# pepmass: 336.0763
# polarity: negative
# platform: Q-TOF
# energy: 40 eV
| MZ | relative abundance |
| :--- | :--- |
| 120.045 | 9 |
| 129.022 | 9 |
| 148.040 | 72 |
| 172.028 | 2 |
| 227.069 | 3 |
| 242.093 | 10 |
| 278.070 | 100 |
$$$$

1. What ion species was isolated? [M-H]-
2. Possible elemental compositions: C15H22Cl2FNS (+0.5 ppm), C15H16ClN3O4 (+1.9 ppm), C9H20FNO9S (-2.1 ppm), C14H19ClF2NO2P (+7.6 ppm), C11H17F5NO3P (-9.0 ppm); 84 CHNOPSFCl formulas within 10 ppm
3. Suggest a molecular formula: C15H16ClN3O4
4. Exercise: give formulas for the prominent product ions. 278.070 C13H13ClN3O2-, 242.093 C13H12N3O2-, 148.040 C8H6NO2-, 129.022 C5H6ClN2-, 120.045 C7H6NO-
5. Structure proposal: Cc1c(Cl)c(C(=O)NCc2cccc(OCC(=O)O)c2)nn1C
6. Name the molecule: 2-(3-{[(4-chloro-1,5-dimethyl-1H-pyrazol-3-yl)formamido]methyl}phenoxy)acetic acid
